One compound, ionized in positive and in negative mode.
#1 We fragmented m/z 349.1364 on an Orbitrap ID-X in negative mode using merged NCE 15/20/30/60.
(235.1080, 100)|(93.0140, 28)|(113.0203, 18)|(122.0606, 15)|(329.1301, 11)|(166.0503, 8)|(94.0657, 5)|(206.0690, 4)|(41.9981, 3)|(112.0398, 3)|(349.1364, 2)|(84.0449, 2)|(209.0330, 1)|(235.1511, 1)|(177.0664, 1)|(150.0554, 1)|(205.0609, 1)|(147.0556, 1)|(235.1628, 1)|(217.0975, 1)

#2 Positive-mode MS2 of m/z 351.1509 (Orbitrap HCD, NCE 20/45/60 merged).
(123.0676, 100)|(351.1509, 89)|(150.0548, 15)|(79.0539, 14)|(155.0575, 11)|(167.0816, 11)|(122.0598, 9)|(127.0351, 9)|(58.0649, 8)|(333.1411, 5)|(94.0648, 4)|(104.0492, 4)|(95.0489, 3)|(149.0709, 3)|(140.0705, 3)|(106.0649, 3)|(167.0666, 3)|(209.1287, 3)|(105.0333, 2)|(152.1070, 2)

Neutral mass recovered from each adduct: 350.1437 from 349.1364 as [M-H]-, 350.1436 from 351.1509 as [M+H]+.
Which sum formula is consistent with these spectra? C18H20F2N2O3
Fragment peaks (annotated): from the [M+H]+ precursor, 167.0816 C8H11N2O2+, 150.0548 C8H8NO2+, 127.0351 C7H5F2+, 123.0676 C7H9NO+, 122.0598 C7H8NO+
Suggested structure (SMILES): CCc1cc(C(=O)NC(CC)C(O)c2c(F)cccc2F)cc(=O)[nH]1
